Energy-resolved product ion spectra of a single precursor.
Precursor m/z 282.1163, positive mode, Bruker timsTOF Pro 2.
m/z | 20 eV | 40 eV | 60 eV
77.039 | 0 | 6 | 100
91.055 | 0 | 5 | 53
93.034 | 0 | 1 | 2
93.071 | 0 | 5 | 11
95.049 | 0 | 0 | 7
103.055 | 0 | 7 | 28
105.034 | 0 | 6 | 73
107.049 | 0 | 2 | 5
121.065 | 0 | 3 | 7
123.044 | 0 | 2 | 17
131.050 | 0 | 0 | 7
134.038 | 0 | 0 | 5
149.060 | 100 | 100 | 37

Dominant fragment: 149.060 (C9H9O2+) at low energy, 77.039 (C6H5+) at high energy.
Q: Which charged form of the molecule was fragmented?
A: [M+H]+
Q: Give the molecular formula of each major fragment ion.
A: 149.060 C9H9O2+; 123.044 C7H7O2+; 105.034 C7H5O+; 103.055 C8H7+; 93.071 C7H9+; 91.055 C7H7+; 77.039 C6H5+
Q: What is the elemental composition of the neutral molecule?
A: C14H19NO3S
Q: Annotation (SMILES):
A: C1COc2c(CSCC(=O)NC(C)C)cccc2O1
